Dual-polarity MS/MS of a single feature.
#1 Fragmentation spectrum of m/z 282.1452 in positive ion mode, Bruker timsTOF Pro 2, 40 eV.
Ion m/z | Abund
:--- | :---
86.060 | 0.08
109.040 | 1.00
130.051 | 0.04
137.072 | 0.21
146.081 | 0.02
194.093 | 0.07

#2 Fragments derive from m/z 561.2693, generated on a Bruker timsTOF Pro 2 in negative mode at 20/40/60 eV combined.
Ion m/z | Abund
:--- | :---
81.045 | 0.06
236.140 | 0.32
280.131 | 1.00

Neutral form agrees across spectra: 281.1379 from 282.1452 as [M+H]+; 281.1383 from 561.2693 as [2M-H]-.
formula	C13H19N3O4
fragments	from the [2M-H]- precursor, 280.131 C13H18N3O4-; 236.140 C12H18N3O2-; 81.045 C4H5N2-
smiles	CCn1nc(C)cc1C(=O)N1CCOCC1CC(=O)O
